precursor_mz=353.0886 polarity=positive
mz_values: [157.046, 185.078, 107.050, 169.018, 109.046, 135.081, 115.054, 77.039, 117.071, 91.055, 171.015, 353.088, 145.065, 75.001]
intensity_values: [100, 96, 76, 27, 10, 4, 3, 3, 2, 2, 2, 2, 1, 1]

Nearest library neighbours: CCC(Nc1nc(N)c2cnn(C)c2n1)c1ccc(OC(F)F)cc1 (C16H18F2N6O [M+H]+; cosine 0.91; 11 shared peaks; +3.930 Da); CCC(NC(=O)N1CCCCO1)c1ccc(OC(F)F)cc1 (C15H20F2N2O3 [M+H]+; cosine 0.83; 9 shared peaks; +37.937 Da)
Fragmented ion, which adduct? [M+H]+
Neutral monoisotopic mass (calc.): 352.0806
Possible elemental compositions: C15H14F2N4O2S (+2.2 ppm), C13H18ClFN2O6 (-6.9 ppm), C9H14ClF5N6O (-7.0 ppm), C9H15Cl2FN10 (-8.2 ppm); 127 CHNOPSFCl formulas within 10 ppm
Provide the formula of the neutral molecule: C15H14F2N4O2S
Main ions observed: 185.078 C10H11F2O+; 157.046 C8H7F2O+; 107.050 C7H7O+
Can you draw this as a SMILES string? c1(NC(CC)c2ccc(OC(F)F)cc2)nnc(-c2ccon2)s1
Which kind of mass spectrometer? Bruker timsTOF Pro 2
CE: stepped 20/40/60 eV
Collision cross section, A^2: 179.2
